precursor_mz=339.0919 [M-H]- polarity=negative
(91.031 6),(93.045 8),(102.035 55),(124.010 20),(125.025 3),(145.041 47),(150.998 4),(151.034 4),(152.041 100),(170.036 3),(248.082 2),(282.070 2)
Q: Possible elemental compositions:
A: C17H16N4O2S (-0.6 ppm), C14H14F2N4O4 (+2.5 ppm), C18H17N2O3P (+4.4 ppm), C22H13FN2O (-5.9 ppm); 86 CHNOPSFCl formulas within 10 ppm
Q: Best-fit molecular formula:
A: C17H16N4O2S
Q: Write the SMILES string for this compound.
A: C1CCc2nc(NC(=O)c3ccccc3-c3nnc(C)o3)sc2C1
Q: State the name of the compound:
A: 2-(5-methyl-1,3,4-oxadiazol-2-yl)-N-(4,5,6,7-tetrahydro-1,3-benzothiazol-2-yl)benzamide
Q: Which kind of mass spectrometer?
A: Bruker timsTOF Pro 2
Q: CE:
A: 60 eV
Q: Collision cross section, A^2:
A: 182.2
